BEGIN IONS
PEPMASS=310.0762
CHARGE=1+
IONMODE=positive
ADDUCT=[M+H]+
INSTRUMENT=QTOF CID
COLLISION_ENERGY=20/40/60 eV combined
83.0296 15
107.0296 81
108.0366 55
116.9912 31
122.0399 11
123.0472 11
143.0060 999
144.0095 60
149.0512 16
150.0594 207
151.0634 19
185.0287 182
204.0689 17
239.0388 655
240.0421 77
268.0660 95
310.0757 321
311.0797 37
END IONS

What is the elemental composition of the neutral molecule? C14H13ClFN3O2. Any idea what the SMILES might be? CC(=O)N1CC(c2nc(Cc3cccc(Cl)c3F)no2)C1.
